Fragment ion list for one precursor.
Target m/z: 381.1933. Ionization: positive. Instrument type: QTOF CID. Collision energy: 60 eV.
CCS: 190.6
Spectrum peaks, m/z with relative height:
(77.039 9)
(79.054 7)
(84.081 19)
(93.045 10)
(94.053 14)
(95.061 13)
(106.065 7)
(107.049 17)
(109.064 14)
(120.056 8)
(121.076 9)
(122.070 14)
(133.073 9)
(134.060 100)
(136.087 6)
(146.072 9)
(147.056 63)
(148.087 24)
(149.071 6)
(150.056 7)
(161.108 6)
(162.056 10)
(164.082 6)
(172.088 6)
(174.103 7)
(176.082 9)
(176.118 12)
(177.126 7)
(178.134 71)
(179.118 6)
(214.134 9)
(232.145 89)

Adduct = [M+H]+
Formula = C21H24N4O3
Smiles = O=C(CCN1C(=O)COc2ccccc21)Nc1cnccc1N1CCCCC1
Name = 3-(3-oxo-3,4-dihydro-2H-1,4-benzoxazin-4-yl)-N-[4-(piperidin-1-yl)pyridin-3-yl]propanamide
